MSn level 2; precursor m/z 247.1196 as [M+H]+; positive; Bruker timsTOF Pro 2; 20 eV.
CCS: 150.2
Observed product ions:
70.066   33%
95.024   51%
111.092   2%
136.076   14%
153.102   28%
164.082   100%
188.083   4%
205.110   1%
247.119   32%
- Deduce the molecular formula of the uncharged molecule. C12H14N4O2
- Please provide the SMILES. Cc1cc(C2CCCN2C(=O)c2cc[nH]n2)no1
